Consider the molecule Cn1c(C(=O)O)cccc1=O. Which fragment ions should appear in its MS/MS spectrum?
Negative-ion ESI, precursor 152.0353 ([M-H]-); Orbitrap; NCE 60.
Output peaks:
```text
41.0028|22
41.9981|18
54.0344|26
66.0344|17
78.0345|20
80.0262|100
81.0341|39
92.0137|59
108.0449|41
```
